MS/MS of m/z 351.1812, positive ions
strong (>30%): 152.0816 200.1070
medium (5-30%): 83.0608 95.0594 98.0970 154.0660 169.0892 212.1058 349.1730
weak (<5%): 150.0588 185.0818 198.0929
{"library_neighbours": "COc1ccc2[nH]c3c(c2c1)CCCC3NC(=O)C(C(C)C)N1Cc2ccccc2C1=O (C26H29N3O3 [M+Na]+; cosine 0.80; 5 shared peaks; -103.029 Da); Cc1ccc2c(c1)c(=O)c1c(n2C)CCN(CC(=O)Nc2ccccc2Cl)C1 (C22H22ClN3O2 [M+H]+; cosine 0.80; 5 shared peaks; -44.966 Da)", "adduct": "[M+H]+", "neutral_mass": "350.1743", "formula": "C20H22N4O2", "smiles": "COc1ccc2[nH]cc(C3=CCN(Cc4nc(C5CC5)no4)CC3)c2c1", "instrument": "Bruker timsTOF Pro 2", "collision_energy": "stepped 20/40/60 eV", "ccs": "195.2"}
